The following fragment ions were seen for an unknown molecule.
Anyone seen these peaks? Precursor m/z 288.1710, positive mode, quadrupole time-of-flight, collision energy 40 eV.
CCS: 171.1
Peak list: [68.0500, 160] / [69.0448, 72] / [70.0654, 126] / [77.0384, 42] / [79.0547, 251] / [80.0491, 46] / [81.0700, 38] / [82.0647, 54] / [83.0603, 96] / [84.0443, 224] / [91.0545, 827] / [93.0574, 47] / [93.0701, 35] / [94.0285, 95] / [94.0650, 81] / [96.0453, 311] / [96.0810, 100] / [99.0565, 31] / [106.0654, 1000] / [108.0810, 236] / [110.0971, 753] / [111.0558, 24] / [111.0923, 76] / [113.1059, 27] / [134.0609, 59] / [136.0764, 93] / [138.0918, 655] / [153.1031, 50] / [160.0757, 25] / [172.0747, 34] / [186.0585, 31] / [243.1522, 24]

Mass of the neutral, [M+H]+ basis: 288.1710 - 1.0073 = 287.1637 Da
The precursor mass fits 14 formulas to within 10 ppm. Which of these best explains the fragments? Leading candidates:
C16H21N3O2 +1.2 ppm, 98%
C13H22FN3O3 -2.8 ppm, 97%
C9H18FN9O +6.6 ppm, 99%
Tie-break: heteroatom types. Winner C16H21N3O2 (+1.2 ppm, RDBE 8); runner-up C9H18FN9O needs more element kinds.
With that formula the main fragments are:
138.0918 C8H12NO+, loss of C8H10N2O
110.0971 C7H12N+, loss of C9H10N2O2
106.0654 C7H8N+, loss of C9H14N2O2
96.0453 C5H6NO+, loss of C11H16N2O
91.0545 C7H7+, loss of C9H15N3O2; benzyl/tropylium
Substructure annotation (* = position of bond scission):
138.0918 *C1CC(=O)N(C2CC2C)C1
106.0654 *C(N)c1ccccc1
96.0453 *C(=O)N(*)C1CC1C
91.0545 *C(*)c1ccccc1
Identified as 2-amino-N-[1-(2-methylcyclopropyl)-5-oxopyrrolidin-3-yl]-2-phenylacetamide (C16H21N3O2); SMILES: CC1CC1N1CC(NC(=O)C(N)c2ccccc2)CC1=O
